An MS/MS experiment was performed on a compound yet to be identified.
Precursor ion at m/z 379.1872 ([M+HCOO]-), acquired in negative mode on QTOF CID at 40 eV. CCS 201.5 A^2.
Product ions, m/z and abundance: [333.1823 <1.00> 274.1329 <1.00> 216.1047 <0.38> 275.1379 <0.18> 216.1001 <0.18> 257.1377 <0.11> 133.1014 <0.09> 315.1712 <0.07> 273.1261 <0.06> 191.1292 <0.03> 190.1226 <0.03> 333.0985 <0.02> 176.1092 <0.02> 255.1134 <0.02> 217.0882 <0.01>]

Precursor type [M+HCOO]-; M(neutral) = 379.1872 - 44.9982 = 334.1890 Da.
formula_candidates=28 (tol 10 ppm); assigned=C18H26N2O4; error=-0.8 ppm; rdbe=7
Subformula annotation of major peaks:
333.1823 C18H25N2O4-, loss of formic acid from the adduct (CH2O2)
315.1712 C18H23N2O3-, loss of CH4O3
273.1261 C15H17N2O3-, loss of C4H10O3
216.1047 C13H14NO2-, loss of C6H13NO4
133.1014 C10H13-, loss of C9H14N2O6
The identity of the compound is CC(C)(C)c1ccc(C(=O)NCC(=O)NCC2OCCCO2)cc1, formula C18H26N2O4.
